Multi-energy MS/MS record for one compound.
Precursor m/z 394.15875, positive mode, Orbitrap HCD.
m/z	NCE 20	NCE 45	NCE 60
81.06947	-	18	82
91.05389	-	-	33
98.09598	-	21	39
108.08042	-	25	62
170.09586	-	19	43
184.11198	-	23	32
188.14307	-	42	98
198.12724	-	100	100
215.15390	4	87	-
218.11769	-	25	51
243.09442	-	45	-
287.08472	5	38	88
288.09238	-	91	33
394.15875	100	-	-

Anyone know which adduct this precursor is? [M+H]+
Main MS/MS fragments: 288.09238 C15H16N2O2S+, 287.08472 C15H15N2O2S+, 243.09442 C14H15N2S+, 218.11769 C13H16NO2+, 215.15390 C14H19N2+, 184.11198 C13H14N+, 108.08042 C7H10N+, 98.09598 C6H12N+
What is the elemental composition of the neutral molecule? C22H23N3O2S
What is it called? 3-{4-[(3-methylphenyl)imino]-2-thioxo-1,3-diazaspiro[4.5]dec-1-yl}benzoic acid
Predicted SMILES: Cc1cccc(NC2=NC(=S)N(c3cccc(C(=O)O)c3)C23CCCCC3)c1
